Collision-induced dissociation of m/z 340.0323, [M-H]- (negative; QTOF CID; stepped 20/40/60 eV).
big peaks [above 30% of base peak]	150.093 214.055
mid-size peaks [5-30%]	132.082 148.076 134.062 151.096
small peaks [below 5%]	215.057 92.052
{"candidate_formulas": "C13H15Cl2F2NO3 (-0.4 ppm), C14H15NO5S2 (+1.2 ppm), C15H5F6N3 (+2.4 ppm), C15H11N5OS2 (-2.7 ppm), C10H8F5N5OS (+7.6 ppm); 105 CHNOPSFCl formulas within 10 ppm", "formula": "C14H15NO5S2", "fragments": "214.055 C9H12NO3S-, 150.093 C9H12NO-, 132.082 C9H10N-", "rdbe": "8", "smiles": "c1(N(CC(C)O)S(=O)(=O)c2cc(C(=O)O)cs2)ccccc1"}
